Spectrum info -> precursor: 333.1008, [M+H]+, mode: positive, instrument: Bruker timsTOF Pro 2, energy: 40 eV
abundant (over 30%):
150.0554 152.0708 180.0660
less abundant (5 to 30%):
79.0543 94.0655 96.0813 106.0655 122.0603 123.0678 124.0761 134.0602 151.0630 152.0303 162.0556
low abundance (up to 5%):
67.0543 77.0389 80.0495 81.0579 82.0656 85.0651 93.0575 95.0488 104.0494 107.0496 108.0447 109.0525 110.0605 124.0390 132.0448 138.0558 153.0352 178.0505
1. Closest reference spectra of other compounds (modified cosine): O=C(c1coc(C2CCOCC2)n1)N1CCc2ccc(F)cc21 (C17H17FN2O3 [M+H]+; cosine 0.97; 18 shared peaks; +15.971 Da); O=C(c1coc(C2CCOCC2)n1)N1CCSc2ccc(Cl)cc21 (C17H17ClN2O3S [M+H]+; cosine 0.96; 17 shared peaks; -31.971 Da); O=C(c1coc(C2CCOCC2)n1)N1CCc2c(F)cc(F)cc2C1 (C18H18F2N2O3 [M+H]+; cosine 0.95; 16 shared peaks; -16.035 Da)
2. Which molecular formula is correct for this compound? C17H17ClN2O3
3. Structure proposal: O=C(c1coc(C2CCOCC2)n1)N1CCc2cc(Cl)ccc21
4. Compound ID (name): 5-chloro-1-[2-(oxan-4-yl)-1,3-oxazole-4-carbonyl]-2,3-dihydro-1H-indole
